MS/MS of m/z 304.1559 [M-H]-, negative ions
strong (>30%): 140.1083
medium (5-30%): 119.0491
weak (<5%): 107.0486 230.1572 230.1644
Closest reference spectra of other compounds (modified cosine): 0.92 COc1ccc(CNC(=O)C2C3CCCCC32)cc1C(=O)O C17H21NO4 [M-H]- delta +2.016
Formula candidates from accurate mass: C17H23NO4 (+1.5 ppm), C8H22F3N7S (+7.3 ppm), C17H24ClN3 (-8.8 ppm); 18 CHNOPSFCl formulas within 10 ppm
Molecular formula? C17H23NO4
Peak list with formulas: 140.1083 C8H14NO-, 119.0491 C8H7O-
Structure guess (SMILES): COc1ccc(CNC(=O)C2CCCC(C)C2)cc1C(=O)O
Instrument: Bruker timsTOF Pro 2
Which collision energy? 40 eV
CCS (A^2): 185.8
